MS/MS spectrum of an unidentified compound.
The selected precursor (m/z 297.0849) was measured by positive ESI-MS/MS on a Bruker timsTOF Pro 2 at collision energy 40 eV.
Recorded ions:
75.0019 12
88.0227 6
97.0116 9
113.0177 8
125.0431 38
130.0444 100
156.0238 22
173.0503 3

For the [M+H]+ case the neutral comes to 297.0849 - 1.0073 = 296.0776 Da.
Elemental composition C12H16N4OS2 (+3.6 ppm, RDBE 7), picked from 52 formulas within 10 ppm.
Major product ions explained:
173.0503 C5H9N4OS+, loss of C7H8S
156.0238 C5H6N3OS+, loss of C7H11NS
130.0444 C4H8N3S+, loss of C8H9NOS
125.0431 C7H9S+, loss of C5H8N4OS
113.0177 C4H5N2S+, loss of C8H12N2OS
Candidate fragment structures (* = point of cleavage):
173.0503 *NC(=O)Nc1nnc(CC)s1
156.0238 *C(=O)Nc1nnc(CC)s1
130.0444 *Nc1nnc(CC)s1
125.0431 *C(C)(C)c1cccs1
Match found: C12H16N4OS2 / c1ccc(C(C)(C)NC(=O)Nc2nnc(CC)s2)s1
